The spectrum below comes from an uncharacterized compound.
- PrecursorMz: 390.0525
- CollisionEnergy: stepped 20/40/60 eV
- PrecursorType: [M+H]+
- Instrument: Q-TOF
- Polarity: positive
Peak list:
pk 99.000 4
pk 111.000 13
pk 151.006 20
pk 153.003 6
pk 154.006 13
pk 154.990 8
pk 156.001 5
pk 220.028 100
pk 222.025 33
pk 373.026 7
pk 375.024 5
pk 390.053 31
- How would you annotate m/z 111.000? C6H4Cl+
- Formula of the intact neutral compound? C17H13Cl2N5O2
- What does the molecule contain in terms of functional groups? amide; benzene ring; aryl chloride
- Elucidated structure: C(N)(=O)c1ccc(NC(=O)c2nn(-c3cccc(Cl)c3)nc2C)cc1Cl
